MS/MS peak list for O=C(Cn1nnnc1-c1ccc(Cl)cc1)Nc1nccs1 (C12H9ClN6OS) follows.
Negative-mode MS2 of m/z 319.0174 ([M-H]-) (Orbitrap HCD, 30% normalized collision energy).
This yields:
83.991 27 C3H2NS-
99.002 49 C3H3N2S-
138.996 26
151.006 27
153.010 42
179.012 100 C7H4ClN4-
291.010 26
319.016 18 C12H8ClN6OS-
